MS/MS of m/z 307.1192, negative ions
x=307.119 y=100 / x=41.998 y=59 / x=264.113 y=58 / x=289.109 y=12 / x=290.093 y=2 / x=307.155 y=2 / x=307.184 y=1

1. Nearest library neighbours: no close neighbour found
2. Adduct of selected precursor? [M-H]-
3. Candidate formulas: C16H20O6 (+1.6 ppm), C17H16N4O2 (-2.8 ppm), C10H21F4N2O2P (-3.9 ppm); 20 CHNOPSFCl formulas within 5 ppm
4. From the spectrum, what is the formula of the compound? C17H16N4O2
5. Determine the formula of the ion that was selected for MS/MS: C17H15N4O2-
6. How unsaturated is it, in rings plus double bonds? 12
7. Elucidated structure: c12ccccc1nc(CNC(=O)c1ccccc1)n2CC(N)=O
8. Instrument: Orbitrap ID-X
9. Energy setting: 20% (normalized)
